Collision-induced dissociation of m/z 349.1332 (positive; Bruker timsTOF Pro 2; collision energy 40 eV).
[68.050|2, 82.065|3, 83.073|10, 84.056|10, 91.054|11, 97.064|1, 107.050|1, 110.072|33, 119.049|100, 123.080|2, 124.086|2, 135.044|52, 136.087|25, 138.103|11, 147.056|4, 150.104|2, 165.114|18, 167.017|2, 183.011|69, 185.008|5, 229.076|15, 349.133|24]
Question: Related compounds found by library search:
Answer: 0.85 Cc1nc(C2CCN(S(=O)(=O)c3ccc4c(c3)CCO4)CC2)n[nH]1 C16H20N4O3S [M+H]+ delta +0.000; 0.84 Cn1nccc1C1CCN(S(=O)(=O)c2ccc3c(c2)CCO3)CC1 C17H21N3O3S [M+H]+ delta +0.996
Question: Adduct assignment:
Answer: [M+H]+
Question: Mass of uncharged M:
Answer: 348.1256
Question: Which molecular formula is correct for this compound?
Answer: C16H20N4O3S
Question: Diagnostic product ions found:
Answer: 91.054 = benzyl/tropylium
Question: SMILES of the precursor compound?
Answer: Cn1cnnc1C1CCCN(S(=O)(=O)c2ccc3c(c2)CCO3)C1
